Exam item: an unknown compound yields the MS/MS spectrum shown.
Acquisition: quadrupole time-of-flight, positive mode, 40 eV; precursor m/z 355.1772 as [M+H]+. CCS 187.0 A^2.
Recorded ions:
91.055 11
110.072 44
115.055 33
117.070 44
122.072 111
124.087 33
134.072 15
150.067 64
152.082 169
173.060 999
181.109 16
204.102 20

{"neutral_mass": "354.1692", "precursor_ion": "C19H23N4O3+", "fragments": "173.060 C11H9O2+; 152.082 C7H10N3O+; 122.072 C6H8N3+", "formula": "C19H22N4O3", "rdbe": "11", "smiles": "Cc1c(C(=O)N(C)CC2OCCC2c2ncn[nH]2)oc2c(C)cccc12", "name": "N,3,7-trimethyl-N-{[(2S,3S)-3-(1H-1,2,4-triazol-5-yl)oxolan-2-yl]methyl}-1-benzofuran-2-carboxamide"}
